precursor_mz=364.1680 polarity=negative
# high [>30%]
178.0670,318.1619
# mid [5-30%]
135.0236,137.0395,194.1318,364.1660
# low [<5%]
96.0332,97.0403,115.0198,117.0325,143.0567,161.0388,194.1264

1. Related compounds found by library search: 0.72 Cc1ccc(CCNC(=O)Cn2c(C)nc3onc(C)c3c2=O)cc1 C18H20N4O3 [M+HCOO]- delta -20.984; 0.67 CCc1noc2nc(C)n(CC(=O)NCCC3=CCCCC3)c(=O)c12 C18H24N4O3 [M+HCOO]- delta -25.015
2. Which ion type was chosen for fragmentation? [M+HCOO]-
3. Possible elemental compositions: C17H22FN3O2 (+0.6 ppm), C12H25F4N3S (-2.3 ppm), C15H21F4N3 (+8.3 ppm); 22 CHNOPSFCl formulas within 10 ppm
4. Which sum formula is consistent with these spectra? C17H22FN3O2
5. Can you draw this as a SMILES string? CC(NC(=O)NC1CCN(C)CC1)c1cc2cc(F)ccc2o1
6. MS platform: Bruker timsTOF Pro 2
7. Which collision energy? stepped 20/40/60 eV
8. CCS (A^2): 193.5
